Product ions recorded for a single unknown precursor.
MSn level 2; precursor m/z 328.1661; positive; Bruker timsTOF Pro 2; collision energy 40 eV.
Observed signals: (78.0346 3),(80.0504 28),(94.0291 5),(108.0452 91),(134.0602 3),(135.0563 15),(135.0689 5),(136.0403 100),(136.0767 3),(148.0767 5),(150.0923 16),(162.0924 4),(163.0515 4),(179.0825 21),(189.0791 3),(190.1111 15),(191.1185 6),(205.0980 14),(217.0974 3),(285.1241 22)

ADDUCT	[M+H]+
NEUTRAL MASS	327.1583
PRECURSOR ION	C18H22N3O3+
FRAGMENTS	136.0403 C7H6NO2+; 108.0452 C6H6NO+; 80.0504 C5H6N+
FORMULA	C18H21N3O3
RDBE	10
GROUPS	amide, methoxy, aniline nitrogen, benzene ring, piperazine
SMILES	COc1cccc(N2CCN(C(=O)c3ncoc3C3CC3)CC2)c1
